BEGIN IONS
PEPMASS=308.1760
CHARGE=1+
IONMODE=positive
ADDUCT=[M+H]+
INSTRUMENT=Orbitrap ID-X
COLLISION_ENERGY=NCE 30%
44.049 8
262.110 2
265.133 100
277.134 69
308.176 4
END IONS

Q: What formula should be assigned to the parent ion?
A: C19H22N3O+
Q: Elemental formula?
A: C19H21N3O
Q: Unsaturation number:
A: 11
Q: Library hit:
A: Alcaftadine
Q: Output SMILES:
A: CN1CCC(=C2c3ccccc3CCn3c(C=O)cnc32)CC1
